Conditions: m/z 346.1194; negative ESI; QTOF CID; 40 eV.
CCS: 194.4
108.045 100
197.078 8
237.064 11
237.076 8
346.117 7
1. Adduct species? [M-H]-
2. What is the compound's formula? C20H17N3O3
3. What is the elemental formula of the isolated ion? C20H16N3O3-
4. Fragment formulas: 237.064 C14H9N2O2-; 108.045 C6H6NO-
5. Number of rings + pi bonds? 14
6. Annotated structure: Cn1ccc(C(=O)Nc2cccc(-c3ccc4c(c3)CCO4)n2)cc1=O
